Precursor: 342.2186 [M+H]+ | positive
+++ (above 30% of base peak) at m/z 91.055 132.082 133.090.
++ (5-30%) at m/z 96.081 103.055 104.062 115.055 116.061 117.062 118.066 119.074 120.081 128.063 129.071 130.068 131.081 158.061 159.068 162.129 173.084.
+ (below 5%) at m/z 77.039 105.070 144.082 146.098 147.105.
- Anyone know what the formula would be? C20H27N3O2
- Precursor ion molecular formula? C20H28N3O2+
- What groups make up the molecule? urea; benzene ring
- What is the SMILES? Cc1noc(C)c1C(C)CNC(=O)N(C)CC1(c2ccccc2)CC1
- Which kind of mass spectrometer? Bruker timsTOF Pro 2
- CE: 60 eV
- Collision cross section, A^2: 174.4
